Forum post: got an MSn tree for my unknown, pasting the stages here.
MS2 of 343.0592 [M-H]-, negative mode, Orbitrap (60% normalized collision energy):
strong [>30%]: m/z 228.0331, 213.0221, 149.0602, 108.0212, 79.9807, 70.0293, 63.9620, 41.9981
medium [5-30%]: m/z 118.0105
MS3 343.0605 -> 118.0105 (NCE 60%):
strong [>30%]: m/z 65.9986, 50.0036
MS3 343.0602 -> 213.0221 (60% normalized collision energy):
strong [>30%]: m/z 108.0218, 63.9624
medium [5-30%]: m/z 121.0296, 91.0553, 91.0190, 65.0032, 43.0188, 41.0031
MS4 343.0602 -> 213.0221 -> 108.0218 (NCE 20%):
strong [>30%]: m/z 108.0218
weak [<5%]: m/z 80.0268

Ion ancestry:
C13H15N2O7S- -(C4H6N2O3)-> C9H9O4S- -(C3H5O2S)-> C6H4O2-
FORMULA	C13H16N2O7S
SMILES	NC(=O)CC(NS(=O)(=O)c1ccc2c(c1)OCCCO2)C(=O)O
